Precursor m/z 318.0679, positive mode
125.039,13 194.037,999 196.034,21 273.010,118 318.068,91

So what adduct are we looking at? [M+H]+
Which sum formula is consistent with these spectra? C12H16ClN3O3S
Structure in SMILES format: CN(C)S(=O)(=O)NC1CC(=O)N(c2ccccc2Cl)C1
Which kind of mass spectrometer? Bruker timsTOF Pro 2
Which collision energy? 20 eV
Collision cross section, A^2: 162.9
